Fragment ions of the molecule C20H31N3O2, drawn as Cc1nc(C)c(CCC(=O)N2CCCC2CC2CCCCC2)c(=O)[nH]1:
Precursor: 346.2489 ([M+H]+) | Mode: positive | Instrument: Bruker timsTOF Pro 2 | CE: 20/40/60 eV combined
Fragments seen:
- 30-100%: 179.0825 [C9H11N2O2+],168.1757 [C11H22N+],151.0877 [C8H11N2O+],137.0719 [C7H9N2O+]
- 5-30%: 346.2497 [C20H32N3O2+],96.0452 [C5H6NO+],110.0610 [C6H8NO+]
- 0-5%: 95.0864 [C7H11+]
